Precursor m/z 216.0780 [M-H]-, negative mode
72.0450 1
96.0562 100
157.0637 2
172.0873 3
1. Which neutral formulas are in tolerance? C11H11N3O2 (+0.7 ppm), C8H15ClF3N (+3.5 ppm), C6H14F3N3S (-3.6 ppm), C8H12FN3O3 (-4.6 ppm), C6H12ClN7 (+4.6 ppm)
2. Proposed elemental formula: C11H11N3O2
3. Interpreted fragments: 172.0873 C10H10N3-; 96.0562 C4H6N3-
4. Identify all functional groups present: carboxylic acid, benzene ring
5. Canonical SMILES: Cc1nc(C)n(-c2ccc(C(=O)O)cc2)n1
6. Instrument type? Orbitrap ID-X
7. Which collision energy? NCE 60%
